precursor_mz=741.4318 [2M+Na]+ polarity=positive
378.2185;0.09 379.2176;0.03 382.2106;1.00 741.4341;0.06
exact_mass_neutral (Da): 359.2209
What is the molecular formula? C20H29N3O3
Ion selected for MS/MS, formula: C40H58N6NaO6+
Assign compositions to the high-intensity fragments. 382.2106 C20H29N3NaO3+
Count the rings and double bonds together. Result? 8
Instrument: Bruker timsTOF Pro 2
Collision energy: 20 eV
CCS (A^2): 276.4
